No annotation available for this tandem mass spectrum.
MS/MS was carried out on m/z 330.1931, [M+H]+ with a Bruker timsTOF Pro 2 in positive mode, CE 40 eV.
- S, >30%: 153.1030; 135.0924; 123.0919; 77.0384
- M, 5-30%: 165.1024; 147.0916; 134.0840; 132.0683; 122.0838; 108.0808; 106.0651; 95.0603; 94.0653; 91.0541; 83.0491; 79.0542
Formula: C17H23N5O2
Smiles: C#CCCC1(CCC(=O)NCC2CCOC2c2ccnn2C)N=N1
